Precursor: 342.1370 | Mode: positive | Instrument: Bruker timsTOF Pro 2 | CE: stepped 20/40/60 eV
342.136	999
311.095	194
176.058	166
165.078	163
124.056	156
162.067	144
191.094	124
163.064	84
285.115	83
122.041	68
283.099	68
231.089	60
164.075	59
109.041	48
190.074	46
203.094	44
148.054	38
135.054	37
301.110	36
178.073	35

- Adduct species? [M+H]+
- So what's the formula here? C17H16FN5O2
- NEUTRAL_LOSSES: CH5N (methylamine) to 311.095
- Predicted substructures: lactam, benzene ring, pyrimidine, aryl fluoride
- Name: 1-(2-fluorophenyl)-3-[methyl({3-methyl-[1,2]oxazolo[5,4-d]pyrimidin-4-yl})amino]pyrrolidin-2-one
- What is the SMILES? Cc1noc2ncnc(N(C)C3CCN(c4ccccc4F)C3=O)c12
